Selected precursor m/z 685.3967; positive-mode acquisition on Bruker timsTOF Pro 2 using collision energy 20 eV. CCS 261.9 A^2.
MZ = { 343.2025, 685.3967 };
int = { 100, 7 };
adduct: [2M+H]+
formula: C20H26N2O3
fragments: 343.2025 C20H27N2O3+
